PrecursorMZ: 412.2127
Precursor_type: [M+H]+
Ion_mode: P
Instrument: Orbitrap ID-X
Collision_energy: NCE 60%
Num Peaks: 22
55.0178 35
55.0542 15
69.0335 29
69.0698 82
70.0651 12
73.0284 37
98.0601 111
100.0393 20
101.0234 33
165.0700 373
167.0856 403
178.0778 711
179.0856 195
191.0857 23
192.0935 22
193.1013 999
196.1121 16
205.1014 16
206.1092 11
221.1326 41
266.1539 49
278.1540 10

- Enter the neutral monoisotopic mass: 411.2046
- Determine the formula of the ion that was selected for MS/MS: C24H30NO5+
- Identify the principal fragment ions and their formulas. 193.1013 C15H13+; 178.0778 C14H10+; 167.0856 C13H11+
- The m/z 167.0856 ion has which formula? C13H11+
- From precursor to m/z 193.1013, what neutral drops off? C9H17NO5
- From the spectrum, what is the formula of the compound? C24H29NO5
- Number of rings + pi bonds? 11
- Predicted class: Biphenyls and derivatives
- Functional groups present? carboxylic acid, ester, amide, benzene ring
- Please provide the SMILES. CCOC(=O)C(C)CC(Cc1ccc(-c2ccccc2)cc1)NC(=O)CCC(=O)O
- Name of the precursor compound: Sacubitril
